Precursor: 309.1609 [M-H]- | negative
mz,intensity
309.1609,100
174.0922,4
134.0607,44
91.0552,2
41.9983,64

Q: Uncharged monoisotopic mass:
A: 310.1681
Q: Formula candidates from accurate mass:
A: C19H22N2O2 (+0.2 ppm), C10H24FN6O2P (-0.2 ppm), C11H26N4O4S (+2.3 ppm); 12 CHNOPSFCl formulas within 5 ppm
Q: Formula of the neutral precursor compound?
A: C19H22N2O2
Q: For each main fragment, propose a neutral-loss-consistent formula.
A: 174.0922 C11H12NO-; 134.0607 C8H8NO-; 41.9983 CNO-
Q: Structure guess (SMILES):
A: Cc1ccccc1C(=O)NCC(C)NC(=O)c1ccccc1C
Q: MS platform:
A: Orbitrap ID-X, MSn scans merged into one pseudo-MS2
Q: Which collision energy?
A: merged NCE 20/40/45/60
